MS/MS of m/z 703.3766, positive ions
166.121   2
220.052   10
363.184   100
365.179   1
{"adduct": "[2M+Na]+", "formula": "C16H28N4O2S", "fragments": "220.052 C8H11N3NaOS+", "rdbe": "5", "smiles": "CC(C)COC1CCN(C(=O)NCc2nnc(C(C)(C)C)s2)C1", "instrument": "Bruker timsTOF Pro 2", "collision_energy": "60 eV", "ccs": "269.6"}
